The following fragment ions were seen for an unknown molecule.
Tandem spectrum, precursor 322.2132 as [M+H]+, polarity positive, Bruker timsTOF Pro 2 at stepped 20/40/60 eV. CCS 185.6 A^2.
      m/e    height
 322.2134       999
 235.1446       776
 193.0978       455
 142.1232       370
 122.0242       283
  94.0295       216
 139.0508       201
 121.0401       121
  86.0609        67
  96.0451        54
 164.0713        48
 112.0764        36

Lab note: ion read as [M+H]+, so M = 322.2132 - 1.0073 = 321.2059 Da.
Tolerance 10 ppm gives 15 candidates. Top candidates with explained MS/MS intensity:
C17H27N3O3 +2.1 ppm, 97%
C12H28ClN7O +4.8 ppm, 45%
C11H28N7O2P +5.3 ppm, 55%
C10H24FN9O2 +6.9 ppm, 47%
Best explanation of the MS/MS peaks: C17H27N3O3 (+2.1 ppm, RDBE 6).
Reading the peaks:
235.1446 C13H19N2O2+, loss of morpholine (C4H9NO)
193.0978 C10H13N2O2+, loss of C7H15NO
142.1232 C8H16NO+, loss of C9H12N2O2
122.0242 C6H4NO2+, loss of C11H24N2O
94.0295 C5H4NO+, loss of C12H24N2O2
Bond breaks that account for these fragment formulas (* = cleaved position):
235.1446 *CC(C)(C)NC(=O)c1cncc(OC(C)C)c1
193.0978 *CC(C)(C)NC(=O)c1cncc(O*)c1
142.1232 *C(C)(C)CN1CCOCC1
122.0242 *Oc1cncc(C(*)=O)c1
Identified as N-[2-methyl-1-(morpholin-4-yl)propan-2-yl]-5-(propan-2-yloxy)pyridine-3-carboxamide (C17H27N3O3); SMILES: CC(C)Oc1cncc(C(=O)NC(C)(C)CN2CCOCC2)c1
